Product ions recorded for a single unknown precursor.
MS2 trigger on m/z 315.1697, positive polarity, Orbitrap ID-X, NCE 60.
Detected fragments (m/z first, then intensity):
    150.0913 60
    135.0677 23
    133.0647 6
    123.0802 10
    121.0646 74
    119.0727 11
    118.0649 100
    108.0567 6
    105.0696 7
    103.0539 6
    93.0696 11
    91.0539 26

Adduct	[M+H]+
Precursor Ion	C18H23N2O3+
Diagnostic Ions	91.0539 = benzyl/tropylium
Formula	C18H22N2O3
Groups	methoxy; urea; benzene ring
Smiles	COc1ccccc1C(CNC(=O)Nc1cccc(C)c1)OC
